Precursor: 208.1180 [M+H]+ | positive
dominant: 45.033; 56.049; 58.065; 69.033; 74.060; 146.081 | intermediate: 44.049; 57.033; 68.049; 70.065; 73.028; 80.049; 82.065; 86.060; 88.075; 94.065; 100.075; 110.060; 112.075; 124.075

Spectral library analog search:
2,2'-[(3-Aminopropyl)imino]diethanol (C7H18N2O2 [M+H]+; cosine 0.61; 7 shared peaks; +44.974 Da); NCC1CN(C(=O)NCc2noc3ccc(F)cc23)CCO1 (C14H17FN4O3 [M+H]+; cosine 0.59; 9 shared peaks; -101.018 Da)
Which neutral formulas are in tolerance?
C8H17NO5 (+0.2 ppm), C9H21NS2 (-4.0 ppm)
Empirical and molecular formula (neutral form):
C8H17NO5
Which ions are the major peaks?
74.060 C3H8NO+; 69.033 C4H5O+; 58.065 C3H8N+; 56.049 C3H6N+; 45.033 C2H5O+
Identify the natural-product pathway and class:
Alkaloids / Ornithine alkaloids
Can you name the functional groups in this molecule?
alcohol; tertiary amine; piperidine
Which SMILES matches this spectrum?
C(O)C1C(O)C(O)C(O)CN1CCO
Structure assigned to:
Miglitol
MS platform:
Orbitrap ID-X
Which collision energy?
60% (normalized)
